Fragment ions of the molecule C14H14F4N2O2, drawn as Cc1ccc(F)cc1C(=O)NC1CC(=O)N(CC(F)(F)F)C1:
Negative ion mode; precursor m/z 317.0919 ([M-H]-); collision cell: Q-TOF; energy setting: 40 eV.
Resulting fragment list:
89.040 6
96.025 3
109.046 93
114.035 28
124.021 65
134.041 100
142.086 3
144.025 3
144.029 3
152.052 21
192.081 7
192.084 7
Collision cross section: 168.0
